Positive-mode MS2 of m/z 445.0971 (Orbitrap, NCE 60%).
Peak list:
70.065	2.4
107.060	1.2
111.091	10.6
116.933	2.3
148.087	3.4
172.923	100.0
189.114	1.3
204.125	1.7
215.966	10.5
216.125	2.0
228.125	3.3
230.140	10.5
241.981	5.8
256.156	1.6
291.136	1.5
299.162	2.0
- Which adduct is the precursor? [M+H]+
- Formula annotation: C19H21BrN6O2
- What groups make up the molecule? amide; aniline nitrogen; piperazine; furan; pyrazole; aryl bromide
- Structure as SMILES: Cc1nn(-c2ccc(N3CCN(C(=O)c4ccc(Br)o4)CC3)nn2)c(C)c1C
